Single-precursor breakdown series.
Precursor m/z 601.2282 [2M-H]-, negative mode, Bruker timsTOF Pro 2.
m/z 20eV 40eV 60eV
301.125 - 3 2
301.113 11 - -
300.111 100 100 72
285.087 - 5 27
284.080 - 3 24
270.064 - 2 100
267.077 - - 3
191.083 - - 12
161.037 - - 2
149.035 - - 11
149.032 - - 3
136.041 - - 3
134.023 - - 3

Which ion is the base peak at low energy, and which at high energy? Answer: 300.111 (C14H14N5O3-) and 270.064 (C12H8N5O3-), respectively.
Fragments	300.111 C14H14N5O3-; 284.080 C13H10N5O3-; 270.064 C12H8N5O3-
Formula	C14H15N5O3
Smiles	COc1ccc(CNc2nc(=O)c3cn[nH]c3[nH]2)cc1OC
